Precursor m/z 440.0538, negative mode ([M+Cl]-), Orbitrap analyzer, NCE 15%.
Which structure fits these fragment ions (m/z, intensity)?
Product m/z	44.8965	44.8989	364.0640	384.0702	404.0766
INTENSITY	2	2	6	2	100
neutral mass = 405.0856
formula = C20H15ClF3N3O
precursor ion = C20H15Cl2F3N3O-
fragments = 404.0766 C20H14ClF3N3O-, 364.0640 C20H12ClFN3O-
neutral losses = ClH (hydrogen chloride) to 404.0766
smiles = N#Cc1ccc(C2(C3CC3)c3cc(Cl)ccc3NC(=O)N2CC(F)(F)F)cc1
